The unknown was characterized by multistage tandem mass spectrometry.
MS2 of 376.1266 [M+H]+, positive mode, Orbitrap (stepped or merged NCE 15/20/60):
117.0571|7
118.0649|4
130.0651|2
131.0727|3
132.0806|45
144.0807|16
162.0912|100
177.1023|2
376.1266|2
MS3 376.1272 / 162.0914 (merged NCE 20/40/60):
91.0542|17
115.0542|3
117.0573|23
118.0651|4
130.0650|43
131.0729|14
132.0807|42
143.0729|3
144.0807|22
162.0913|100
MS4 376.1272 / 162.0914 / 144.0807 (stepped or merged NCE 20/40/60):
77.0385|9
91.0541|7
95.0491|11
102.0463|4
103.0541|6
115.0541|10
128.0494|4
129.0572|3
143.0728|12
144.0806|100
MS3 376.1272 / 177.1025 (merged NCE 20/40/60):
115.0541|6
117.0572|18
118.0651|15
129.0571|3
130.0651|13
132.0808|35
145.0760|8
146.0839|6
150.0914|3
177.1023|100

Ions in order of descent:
C19H17F3N3O2+, minus C9H5F3N2O gives C10H12NO+, minus H2O gives C10H10N+
Question: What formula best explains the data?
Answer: C19H16F3N3O2
Question: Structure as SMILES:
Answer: c1cccc2c1N(Cc1nc(-c3cccc(C(F)(F)F)c3)no1)CC2CO
